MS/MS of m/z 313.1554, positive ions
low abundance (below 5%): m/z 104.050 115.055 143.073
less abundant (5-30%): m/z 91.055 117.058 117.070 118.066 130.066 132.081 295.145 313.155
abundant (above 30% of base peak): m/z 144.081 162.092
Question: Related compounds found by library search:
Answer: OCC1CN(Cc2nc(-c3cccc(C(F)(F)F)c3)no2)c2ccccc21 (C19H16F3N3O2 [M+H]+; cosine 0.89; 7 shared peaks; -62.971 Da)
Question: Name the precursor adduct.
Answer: [M+H]+
Question: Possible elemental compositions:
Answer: C18H20N2O3 (+2.3 ppm), C16H17FN6 (-5.6 ppm), C13H26F2N2S2 (-7.8 ppm), C11H25FN4OS2 (+8.8 ppm); 36 CHNOPSFCl formulas within 10 ppm
Question: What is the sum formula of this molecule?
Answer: C18H20N2O3
Question: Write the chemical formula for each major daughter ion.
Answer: 162.092 C10H12NO+, 144.081 C10H10N+, 132.081 C9H10N+, 130.066 C9H8N+, 117.058 C8H7N+
Question: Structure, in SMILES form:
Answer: COc1cccc(NC(=O)CN2CC(O)Cc3ccccc32)c1
Question: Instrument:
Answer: Bruker timsTOF Pro 2
Question: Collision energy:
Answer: stepped 20/40/60 eV
Question: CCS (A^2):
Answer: 175.5
